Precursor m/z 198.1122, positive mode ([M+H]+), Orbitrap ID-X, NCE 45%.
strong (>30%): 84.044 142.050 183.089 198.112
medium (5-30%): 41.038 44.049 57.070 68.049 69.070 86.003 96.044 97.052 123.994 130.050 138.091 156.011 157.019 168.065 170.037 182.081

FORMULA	C10H15NO3
FRAGMENTS	183.089 C9H13NO3+, 168.065 C8H10NO3+, 142.050 C6H8NO3+, 130.050 C5H8NO3+, 84.044 C4H6NO+, 69.070 C5H9+, 68.049 C4H6N+, 57.070 C4H9+
DIAGNOSTIC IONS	57.070 = butyl cation
SMILES	O=C(O)C1CC(=O)N(C2CCCC2)C1
